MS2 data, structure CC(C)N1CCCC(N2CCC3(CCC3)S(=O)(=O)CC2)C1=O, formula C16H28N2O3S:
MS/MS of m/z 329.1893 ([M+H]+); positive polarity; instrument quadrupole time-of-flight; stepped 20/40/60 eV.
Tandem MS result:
m/e,norm. int.
70.066,78
108.081,46
110.097,46
112.113,362
125.072,53
126.092,44
134.097,30
140.108,47
141.114,35
167.119,91
181.134,35
195.150,28
242.121,388
244.126,38
301.194,45
329.190,1000
